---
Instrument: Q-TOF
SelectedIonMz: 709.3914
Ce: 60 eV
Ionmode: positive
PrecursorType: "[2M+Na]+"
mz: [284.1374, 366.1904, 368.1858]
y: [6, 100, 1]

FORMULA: C18H25N5O2
FRAGMENTS: 366.1904 C18H25N5NaO2+
SMILES: O=C(CCc1nc(C2CC2)no1)Nc1cc(CC2CCCCC2)n[nH]1
